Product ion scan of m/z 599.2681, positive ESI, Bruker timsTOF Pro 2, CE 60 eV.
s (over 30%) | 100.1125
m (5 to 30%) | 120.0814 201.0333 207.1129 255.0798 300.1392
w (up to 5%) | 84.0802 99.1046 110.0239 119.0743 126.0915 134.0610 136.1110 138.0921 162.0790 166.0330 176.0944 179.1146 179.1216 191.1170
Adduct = [2M+H]+
Neutral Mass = 299.1304
Formula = C13H21N3O3S
Smiles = C=C(C)CN(CC)C(=O)c1cc(S(=O)(=O)N(C)C)c[nH]1
